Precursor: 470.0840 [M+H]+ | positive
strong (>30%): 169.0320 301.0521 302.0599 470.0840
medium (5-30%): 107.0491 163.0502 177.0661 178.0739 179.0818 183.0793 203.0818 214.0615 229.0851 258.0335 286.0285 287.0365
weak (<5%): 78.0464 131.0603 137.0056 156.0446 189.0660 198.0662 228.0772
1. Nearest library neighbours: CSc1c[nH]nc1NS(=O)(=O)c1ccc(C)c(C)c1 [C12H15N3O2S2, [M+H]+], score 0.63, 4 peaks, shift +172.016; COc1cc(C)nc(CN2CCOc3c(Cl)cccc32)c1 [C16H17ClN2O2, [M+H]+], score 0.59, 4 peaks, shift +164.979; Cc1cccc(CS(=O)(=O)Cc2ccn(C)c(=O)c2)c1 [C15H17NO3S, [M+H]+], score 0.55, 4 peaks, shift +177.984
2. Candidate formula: C22H19N3O5S2
3. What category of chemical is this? Benzimidazoles
4. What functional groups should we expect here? sulfone; methoxy; nitrile; benzene ring; thiophene; imidazole
5. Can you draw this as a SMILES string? COc1cc2ncn(-c3cc(OCc4ccccc4S(C)(=O)=O)c(C#N)s3)c2cc1OC
6. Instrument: Orbitrap ID-X
7. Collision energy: merged NCE 20/45/60
